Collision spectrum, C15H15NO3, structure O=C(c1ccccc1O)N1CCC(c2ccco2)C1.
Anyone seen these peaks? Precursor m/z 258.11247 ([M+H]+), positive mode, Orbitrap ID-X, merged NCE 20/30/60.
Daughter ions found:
44.04928 119 C2H6N+
65.03827 191 C5H5+
67.05391 21 C5H7+
70.06475 23 C4H8N+
81.03313 23 C5H5O+
91.05385 44 C7H7+
93.03311 69 C6H5O+
95.04874 69 C6H7O+
103.05384 39 C8H7+
111.04369 58
121.02797 947 C7H5O2+
121.06435 41 C8H9O+
138.09093 715 C8H12NO+
150.05452 32 C8H8NO2+
258.11236 999 C15H16NO3+
